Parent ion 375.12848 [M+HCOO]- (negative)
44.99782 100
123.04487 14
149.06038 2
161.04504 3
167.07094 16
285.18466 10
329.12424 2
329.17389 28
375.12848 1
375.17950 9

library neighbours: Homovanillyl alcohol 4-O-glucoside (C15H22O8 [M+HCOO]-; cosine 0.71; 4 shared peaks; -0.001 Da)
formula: C15H22O8
instrument: Orbitrap ID-X
collision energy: 20% (normalized)
